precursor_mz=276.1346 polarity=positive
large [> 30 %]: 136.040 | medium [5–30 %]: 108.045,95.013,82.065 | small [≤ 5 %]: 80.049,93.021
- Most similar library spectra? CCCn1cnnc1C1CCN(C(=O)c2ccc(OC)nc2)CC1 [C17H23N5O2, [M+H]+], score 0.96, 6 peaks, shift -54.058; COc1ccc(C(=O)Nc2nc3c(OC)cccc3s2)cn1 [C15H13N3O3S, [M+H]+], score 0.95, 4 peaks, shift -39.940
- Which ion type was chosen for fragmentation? [M+H]+
- Neutral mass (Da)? 275.1270
- Formula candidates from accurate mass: C14H17N3O3 (+1.2 ppm), C12H22NO4P (-4.8 ppm), C8H18N7O2P (+5.0 ppm), C12H14FN7 (-7.8 ppm), C14H17F4N (-8.7 ppm); 16 CHNOPSFCl formulas within 10 ppm
- What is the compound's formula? C14H17N3O3
- What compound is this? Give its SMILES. COc1ccc(C(=O)N2C3CCC2CC(=O)NC3)cn1
- MS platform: Bruker timsTOF Pro 2
- Collision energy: 40 eV
- Collision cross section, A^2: 163.0
